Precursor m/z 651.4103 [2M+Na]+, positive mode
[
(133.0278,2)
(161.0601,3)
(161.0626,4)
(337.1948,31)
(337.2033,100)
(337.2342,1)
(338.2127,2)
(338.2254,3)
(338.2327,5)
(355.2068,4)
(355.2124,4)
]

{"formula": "C18H26N4O", "rdbe": "8", "instrument": "Bruker timsTOF Pro 2", "collision_energy": "40 eV", "ccs": "269.8"}
